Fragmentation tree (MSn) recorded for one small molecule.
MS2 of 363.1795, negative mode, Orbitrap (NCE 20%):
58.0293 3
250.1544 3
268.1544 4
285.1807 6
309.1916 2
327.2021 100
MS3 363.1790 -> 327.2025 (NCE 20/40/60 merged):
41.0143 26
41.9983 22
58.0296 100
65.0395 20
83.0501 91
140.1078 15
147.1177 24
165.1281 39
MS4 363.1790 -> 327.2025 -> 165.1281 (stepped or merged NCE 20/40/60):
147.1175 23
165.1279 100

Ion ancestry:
C15H28ClN4O4- -(ClH)-> C15H27N4O4- -(C4H10N4O3)-> C11H17O-
Question: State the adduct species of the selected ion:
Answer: [M+Cl]-
Question: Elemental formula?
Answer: C15H28N4O4
Question: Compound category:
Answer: Amino acids, peptides, and analogues
Question: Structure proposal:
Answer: CCC(CC)C(NC(C)=O)C1C(N=C(N)N)CC(C(=O)O)C1O
Question: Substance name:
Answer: Peramivir
